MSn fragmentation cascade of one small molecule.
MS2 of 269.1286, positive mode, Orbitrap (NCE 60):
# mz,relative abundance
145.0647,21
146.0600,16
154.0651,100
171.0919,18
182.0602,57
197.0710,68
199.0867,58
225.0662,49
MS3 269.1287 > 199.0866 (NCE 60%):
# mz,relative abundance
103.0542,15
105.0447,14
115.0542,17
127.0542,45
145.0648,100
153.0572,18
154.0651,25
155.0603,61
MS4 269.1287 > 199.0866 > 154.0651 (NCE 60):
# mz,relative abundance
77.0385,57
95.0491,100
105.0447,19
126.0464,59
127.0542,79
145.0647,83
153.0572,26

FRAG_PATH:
C16H17N2O2+ -(C4H6O)-> C12H11N2O+ -(CH3NO)-> C11H8N+
Which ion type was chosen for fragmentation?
[M+H]+
What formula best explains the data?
C16H16N2O2
Structure, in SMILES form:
c12ncc(-c3ccccc3OC(C)C)cc1CC(=O)N2
